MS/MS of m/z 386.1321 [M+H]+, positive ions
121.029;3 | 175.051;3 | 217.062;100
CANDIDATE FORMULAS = C20H17F2N3O3 (+2.7 ppm), C17H21ClF5NO (+4.3 ppm), C10H23F4N5O2S2 (+4.9 ppm), C14H26Cl2FN5S (-5.7 ppm), C11H21ClFN7O5 (-7.4 ppm); 122 CHNOPSFCl formulas within 10 ppm
FORMULA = C20H17F2N3O3
RDBE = 13
GROUPS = amide; benzene ring; aryl fluoride
SMILES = Cc1nc(COc2ccccc2C(=O)N2CCCc3c(F)ccc(F)c32)no1
INSTRUMENT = Bruker timsTOF Pro 2
COLLISION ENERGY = 20 eV
CCS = 271.1
